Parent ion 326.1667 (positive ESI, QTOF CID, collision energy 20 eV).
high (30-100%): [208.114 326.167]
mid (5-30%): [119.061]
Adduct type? [M+H]+. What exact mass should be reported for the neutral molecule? 325.1590. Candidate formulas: C19H20FN3O (+1.2 ppm), C12H28N3O3PS (+1.6 ppm), C9H18F3N9O (+2.4 ppm), C18H25ClFNO (-4.4 ppm), C15H26ClF2NO2 (-8.0 ppm); 29 CHNOPSFCl formulas within 10 ppm. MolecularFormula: C19H20FN3O. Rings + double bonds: 11. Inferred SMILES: CC(C)(C(=O)NCCn1cnc2ccccc21)c1ccc(F)cc1.
